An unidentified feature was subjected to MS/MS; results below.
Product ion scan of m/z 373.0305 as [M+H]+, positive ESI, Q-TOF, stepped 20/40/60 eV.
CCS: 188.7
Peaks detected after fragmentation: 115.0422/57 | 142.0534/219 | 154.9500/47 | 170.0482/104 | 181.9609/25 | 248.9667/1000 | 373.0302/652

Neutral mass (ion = [M+H]+): 373.0305 - 1.0073 = 372.0232 Da.
Elemental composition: C16H13BrN4O2, +2.8 ppm, RDBE 12.
Explaining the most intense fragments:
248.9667 C10H6BrN2O+, loss of C6H8N2O
170.0482 C10H6N2O+, loss of C6H8BrN2O
154.9500 C6H4Br+, loss of C10H10N4O2
142.0534 C9H6N2+, loss of C7H8BrN2O2
Cleavage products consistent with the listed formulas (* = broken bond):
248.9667 *C(=O)c1cnn(-c2cccc(Br)c2)c1
170.0482 *C(=O)c1cnn(-c2cccc(*)c2)c1
154.9500 *c1cccc(Br)c1
142.0534 *c1cccc(-n2cc(*)cn2)c1
Match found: C16H13BrN4O2 / COc1ncccc1NC(=O)c1cnn(-c2cccc(Br)c2)c1
